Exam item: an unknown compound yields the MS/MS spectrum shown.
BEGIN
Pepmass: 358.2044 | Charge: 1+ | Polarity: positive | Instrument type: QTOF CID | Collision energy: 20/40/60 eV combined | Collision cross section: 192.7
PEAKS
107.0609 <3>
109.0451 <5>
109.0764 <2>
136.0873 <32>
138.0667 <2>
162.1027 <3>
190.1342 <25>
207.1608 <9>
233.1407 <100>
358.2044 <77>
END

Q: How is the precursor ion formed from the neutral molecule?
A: [M+H]+
Q: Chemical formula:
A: C19H24FN5O
Q: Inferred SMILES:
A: Cc1cc(N2CCC(NC(=O)NCc3ccc(F)cc3)CC2)nc(C)n1
Q: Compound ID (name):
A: 3-[1-(2,6-dimethylpyrimidin-4-yl)piperidin-4-yl]-1-[(4-fluorophenyl)methyl]urea
